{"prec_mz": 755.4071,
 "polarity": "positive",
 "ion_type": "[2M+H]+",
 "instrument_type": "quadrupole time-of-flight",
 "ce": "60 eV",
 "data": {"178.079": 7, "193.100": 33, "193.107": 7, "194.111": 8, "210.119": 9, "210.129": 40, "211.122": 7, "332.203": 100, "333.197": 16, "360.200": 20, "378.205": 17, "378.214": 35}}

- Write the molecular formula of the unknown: C24H27NO3
- Composition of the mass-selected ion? C48H55N2O6+
- Detected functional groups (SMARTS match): carboxylic acid; amide; benzene ring
- Tentative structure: O=C(O)C1CCC(CC(=O)N2Cc3ccccc3CC2c2ccccc2)CC1
